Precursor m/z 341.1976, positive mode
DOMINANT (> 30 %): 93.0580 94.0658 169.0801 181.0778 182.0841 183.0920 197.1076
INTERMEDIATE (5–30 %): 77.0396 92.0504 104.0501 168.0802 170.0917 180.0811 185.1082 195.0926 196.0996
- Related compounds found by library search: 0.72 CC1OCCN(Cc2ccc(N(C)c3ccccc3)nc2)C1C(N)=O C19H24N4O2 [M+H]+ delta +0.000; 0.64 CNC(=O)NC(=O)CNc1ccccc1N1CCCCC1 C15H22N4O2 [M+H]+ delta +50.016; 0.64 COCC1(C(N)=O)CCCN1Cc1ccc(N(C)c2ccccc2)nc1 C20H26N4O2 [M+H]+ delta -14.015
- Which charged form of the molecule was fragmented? [M+H]+
- Formula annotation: C19H24N4O2
- Determine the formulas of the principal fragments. 197.1076 C13H13N2+; 183.0920 C12H11N2+; 181.0778 C12H9N2+; 94.0658 C6H8N+; 93.0580 C6H7N+
- Report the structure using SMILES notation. c1cc(N(C)c2ccccc2)ncc1CN1CC(OC)CC1C(N)=O
- Which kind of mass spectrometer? Bruker timsTOF Pro 2
- CE: 60 eV
- Collision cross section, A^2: 181.7
